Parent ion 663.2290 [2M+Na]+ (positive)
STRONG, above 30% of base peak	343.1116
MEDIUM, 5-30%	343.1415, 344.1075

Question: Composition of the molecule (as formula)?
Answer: C16H20N2O3S
Question: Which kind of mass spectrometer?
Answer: Bruker timsTOF Pro 2
Question: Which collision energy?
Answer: 40 eV
Question: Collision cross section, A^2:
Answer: 275.2
